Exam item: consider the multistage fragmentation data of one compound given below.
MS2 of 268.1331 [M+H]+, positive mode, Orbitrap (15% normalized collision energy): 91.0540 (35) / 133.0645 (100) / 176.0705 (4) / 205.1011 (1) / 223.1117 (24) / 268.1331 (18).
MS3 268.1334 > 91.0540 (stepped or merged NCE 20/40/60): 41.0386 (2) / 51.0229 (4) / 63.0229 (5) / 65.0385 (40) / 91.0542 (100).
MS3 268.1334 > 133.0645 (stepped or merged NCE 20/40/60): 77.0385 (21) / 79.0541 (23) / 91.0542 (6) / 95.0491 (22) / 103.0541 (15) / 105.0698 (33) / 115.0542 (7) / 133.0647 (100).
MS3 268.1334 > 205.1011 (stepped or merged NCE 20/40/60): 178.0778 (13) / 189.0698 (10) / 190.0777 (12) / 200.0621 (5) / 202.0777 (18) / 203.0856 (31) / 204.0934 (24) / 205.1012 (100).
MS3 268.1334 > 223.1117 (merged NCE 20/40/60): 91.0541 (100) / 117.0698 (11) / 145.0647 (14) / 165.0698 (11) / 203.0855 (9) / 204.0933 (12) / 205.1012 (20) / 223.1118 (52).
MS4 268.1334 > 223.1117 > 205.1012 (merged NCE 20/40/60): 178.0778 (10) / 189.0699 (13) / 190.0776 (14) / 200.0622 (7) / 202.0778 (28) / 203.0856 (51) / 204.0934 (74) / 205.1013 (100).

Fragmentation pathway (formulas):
C17H18NO2+ -(C10H11NO2)-> C7H7+
C17H18NO2+ -(C8H9NO)-> C9H9O+
C17H18NO2+ -(CH3NO)-> C16H15O+ -(H2O)-> C16H13+
FORMULA: C17H17NO2
SMILES: O=C(NCc1ccccc1)C1OCCc2ccccc21
